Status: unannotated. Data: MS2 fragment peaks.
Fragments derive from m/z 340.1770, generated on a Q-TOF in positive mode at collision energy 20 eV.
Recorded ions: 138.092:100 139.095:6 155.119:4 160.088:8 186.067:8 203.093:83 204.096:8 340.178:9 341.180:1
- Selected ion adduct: [M+H]+
- Theoretical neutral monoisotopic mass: 339.1695
- Precursor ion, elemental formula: C18H22N5O2+
- Annotated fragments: 203.093 C10H11N4O+; 186.067 C10H8N3O+; 160.088 C9H10N3+; 155.119 C8H15N2O+; 138.092 C8H12NO+
- Which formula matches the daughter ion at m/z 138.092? C8H12NO+
- Fragment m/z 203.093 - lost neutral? C8H11NO
- Give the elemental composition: C18H21N5O2
- Unsaturation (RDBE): 11
- What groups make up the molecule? lactam; urea; benzene ring; pyrazole
- Connectivity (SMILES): O=C1CC2(NC(=O)Nc3cnn(-c4ccccc4)c3)CCCCC2N1
- Compound: rac-1-[(3aR,7aS)-2-oxo-octahydro-1H-indol-3a-yl]-3-(1-phenyl-1H-pyrazol-4-yl)urea
